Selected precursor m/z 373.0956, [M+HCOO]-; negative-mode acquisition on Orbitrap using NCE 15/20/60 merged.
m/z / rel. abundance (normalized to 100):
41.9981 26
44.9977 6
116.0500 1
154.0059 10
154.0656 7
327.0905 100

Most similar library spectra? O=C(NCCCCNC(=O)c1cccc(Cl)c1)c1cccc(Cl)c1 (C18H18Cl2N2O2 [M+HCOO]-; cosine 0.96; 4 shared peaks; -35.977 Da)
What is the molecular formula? C18H17ClN2O2
Annotate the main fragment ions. 327.0905 C18H16ClN2O2-; 154.0059 C7H5ClNO-; 41.9981 CNO-
Marker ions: 41.9981 = cyanate
What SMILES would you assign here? O=C(NC(CO)Cc1c[nH]c2ccccc12)c1ccc(Cl)cc1
